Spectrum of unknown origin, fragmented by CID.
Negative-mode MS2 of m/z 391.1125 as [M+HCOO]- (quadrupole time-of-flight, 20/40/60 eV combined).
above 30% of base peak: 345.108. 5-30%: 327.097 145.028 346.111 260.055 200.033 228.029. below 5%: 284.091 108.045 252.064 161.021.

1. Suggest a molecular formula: C15H17F3N2O4
2. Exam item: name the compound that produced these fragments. rac-2-[(3R,4S)-4-hydroxy-1-[2-methoxy-4-(trifluoromethyl)benzoyl]pyrrolidin-3-yl]acetamide
3. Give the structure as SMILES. COc1cc(C(F)(F)F)ccc1C(=O)N1CC(O)C(CC(N)=O)C1
